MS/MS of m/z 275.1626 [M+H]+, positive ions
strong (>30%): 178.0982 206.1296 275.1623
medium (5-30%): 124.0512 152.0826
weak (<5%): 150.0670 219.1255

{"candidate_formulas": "C13H18N6O (+4.1 ppm), C17H22O3 (-5.7 ppm), C8H18F4N6 (+8.8 ppm); 15 CHNOPSFCl formulas within 10 ppm", "formula": "C13H18N6O", "rdbe": "8", "smiles": "O(CC)c1cc(N2CCC(n3ccnn3)CC2)ncn1", "name": "4-ethoxy-6-[4-(1H-1,2,3-triazol-1-yl)piperidin-1-yl]pyrimidine", "instrument": "Bruker timsTOF Pro 2", "collision_energy": "20 eV", "ccs": "159.9"}
